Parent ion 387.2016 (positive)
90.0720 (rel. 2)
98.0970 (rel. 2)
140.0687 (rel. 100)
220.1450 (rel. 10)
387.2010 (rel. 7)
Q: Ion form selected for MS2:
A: [M+H]+
Q: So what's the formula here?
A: C18H25F3N4O2
Q: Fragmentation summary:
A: 220.1450 C12H18N3O+; 140.0687 C5H9F3N+
Q: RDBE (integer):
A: 7
Q: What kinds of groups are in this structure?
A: amide; tertiary amine; pyridine; piperidine; trifluoromethyl
Q: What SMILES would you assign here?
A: CC(C(=O)N1CCC(CNC(=O)c2ccccn2)CC1)N(C)CC(F)(F)F
Q: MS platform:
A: Bruker timsTOF Pro 2
Q: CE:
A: 20/40/60 eV combined
Q: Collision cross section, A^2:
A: 183.7
